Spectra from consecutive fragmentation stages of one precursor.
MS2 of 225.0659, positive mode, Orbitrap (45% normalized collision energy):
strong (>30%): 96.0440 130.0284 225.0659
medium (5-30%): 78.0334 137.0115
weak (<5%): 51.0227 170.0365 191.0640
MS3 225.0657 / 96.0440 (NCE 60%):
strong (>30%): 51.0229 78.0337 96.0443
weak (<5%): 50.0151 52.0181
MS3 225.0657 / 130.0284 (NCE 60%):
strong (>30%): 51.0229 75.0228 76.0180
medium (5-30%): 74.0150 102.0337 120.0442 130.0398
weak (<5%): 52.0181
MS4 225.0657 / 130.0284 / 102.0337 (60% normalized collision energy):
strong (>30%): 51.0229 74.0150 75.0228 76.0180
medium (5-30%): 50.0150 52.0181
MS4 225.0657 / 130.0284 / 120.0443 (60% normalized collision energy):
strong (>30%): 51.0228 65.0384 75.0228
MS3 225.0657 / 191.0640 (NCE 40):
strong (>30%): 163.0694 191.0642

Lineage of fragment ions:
C13H9N2O2+, minus C5H5NO gives C8H4NO+, minus CO gives C7H4N+
Question: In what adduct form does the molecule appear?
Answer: [M+H-H2O]+
Question: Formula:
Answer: C13H10N2O3
Question: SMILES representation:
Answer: O=C(O)c1ccccc1C(=O)Nc1ccccn1
